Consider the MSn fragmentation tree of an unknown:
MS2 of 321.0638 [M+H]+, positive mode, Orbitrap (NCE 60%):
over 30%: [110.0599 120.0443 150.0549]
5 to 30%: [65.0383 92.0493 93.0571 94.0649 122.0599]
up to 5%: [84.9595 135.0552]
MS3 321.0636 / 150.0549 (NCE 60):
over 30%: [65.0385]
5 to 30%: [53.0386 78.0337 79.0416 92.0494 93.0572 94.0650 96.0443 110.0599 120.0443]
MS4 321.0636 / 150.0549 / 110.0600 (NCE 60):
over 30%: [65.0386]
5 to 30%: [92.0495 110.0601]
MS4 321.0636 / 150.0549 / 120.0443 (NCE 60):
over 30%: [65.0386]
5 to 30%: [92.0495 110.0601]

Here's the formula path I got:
C15H14ClN2O4+, minus C7H6ClNO2 gives C8H8NO2+, minus C2O gives C6H8NO+
C15H14ClN2O4+, minus C7H6ClNO2 gives C8H8NO2+, minus CH2O gives C7H6NO+
Which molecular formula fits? C15H13ClN2O4. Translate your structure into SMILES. COC(=O)c1cccnc1COc1ccc(Cl)cc1C(N)=O.
